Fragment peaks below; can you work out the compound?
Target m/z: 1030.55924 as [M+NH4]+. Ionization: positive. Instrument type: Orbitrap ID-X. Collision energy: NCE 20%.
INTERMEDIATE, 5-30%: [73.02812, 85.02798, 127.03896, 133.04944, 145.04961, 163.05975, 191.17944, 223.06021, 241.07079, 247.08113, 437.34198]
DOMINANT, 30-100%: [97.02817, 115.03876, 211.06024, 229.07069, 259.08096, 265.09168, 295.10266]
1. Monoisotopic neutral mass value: 1012.5243
2. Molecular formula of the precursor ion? C51H84NO20+
3. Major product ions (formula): 295.10266 C11H19O9+; 265.09168 C10H17O8+; 115.03876 C5H7O3+
4. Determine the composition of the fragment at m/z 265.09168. C10H17O8+
5. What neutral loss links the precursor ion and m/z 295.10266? C40H65NO11
6. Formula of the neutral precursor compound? C51H80O20
7. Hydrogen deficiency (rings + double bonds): 12
8. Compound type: Terpene glycosides
9. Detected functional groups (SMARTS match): carboxylic acid; alcohol; glycoside
10. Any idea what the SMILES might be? C=C1CCC2(C(=O)O)CCC3(C)C(=CCC4C5(C)CCC(OC6OC(COC7OCC(O)C(OC8OCC(O)C(O)C8O)C7O)C(OC7OCC(O)C(O)C7O)C(O)C6O)C(C)(C)C5CCC43C)C2C1C
